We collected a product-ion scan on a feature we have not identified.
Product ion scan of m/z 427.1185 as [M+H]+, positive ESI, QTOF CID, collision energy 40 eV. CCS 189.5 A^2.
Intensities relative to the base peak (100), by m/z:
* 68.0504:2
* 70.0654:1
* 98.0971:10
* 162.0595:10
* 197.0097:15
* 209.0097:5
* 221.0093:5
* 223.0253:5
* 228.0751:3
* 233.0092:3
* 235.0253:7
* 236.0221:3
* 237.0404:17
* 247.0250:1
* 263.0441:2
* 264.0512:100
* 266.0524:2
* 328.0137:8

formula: C16H22ClF3N4O2S
rdbe: 6
smiles: S(=O)(=O)(N1CCCCCC1)N1CCN(c2ncc(C(F)(F)F)cc2Cl)CC1
